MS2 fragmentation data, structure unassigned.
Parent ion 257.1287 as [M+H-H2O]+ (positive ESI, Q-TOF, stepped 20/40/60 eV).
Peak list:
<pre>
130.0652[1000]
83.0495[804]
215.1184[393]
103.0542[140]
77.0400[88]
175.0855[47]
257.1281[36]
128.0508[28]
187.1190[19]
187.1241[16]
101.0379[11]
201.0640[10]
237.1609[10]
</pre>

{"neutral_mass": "274.1317", "precursor_ion": "C15H17N2O2+", "fragments": "215.1184 C13H15N2O+, 130.0652 C9H8N+, 83.0495 C5H7O+", "diagnostic_ions": "77.0400 = phenyl", "formula": "C15H18N2O3", "rdbe": "8", "groups": "carboxylic acid; amide; benzene ring; indole", "smiles": "CC(C)(CC(=O)O)NC(=O)Cn1ccc2ccccc21"}
